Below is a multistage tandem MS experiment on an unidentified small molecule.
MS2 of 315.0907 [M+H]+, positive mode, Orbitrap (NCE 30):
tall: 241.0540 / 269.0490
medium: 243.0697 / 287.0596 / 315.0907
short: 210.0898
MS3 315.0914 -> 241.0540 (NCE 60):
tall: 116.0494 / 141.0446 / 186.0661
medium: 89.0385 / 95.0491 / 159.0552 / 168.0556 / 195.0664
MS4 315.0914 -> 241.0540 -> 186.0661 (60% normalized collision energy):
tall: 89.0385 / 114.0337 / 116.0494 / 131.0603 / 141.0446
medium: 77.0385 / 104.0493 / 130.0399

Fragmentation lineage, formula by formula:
C15H15N4O2S+ -(C3H6O2)-> C12H9N4S+
1. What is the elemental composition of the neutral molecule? C15H14N4O2S
2. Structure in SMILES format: CCOC(=O)CSc1ncnc2c1cnn2-c1ccccc1
